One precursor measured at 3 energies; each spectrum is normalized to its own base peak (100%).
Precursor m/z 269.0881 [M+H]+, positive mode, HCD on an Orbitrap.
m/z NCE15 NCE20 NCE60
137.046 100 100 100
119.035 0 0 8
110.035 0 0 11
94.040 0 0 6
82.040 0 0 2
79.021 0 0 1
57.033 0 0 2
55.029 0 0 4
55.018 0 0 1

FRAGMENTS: 137.046 C5H5N4O+
FORMULA: C10H12N4O5
NAME: inosine
SMILES: O=c1nc[nH]c2c1ncn2C1OC(CO)C(O)C1O
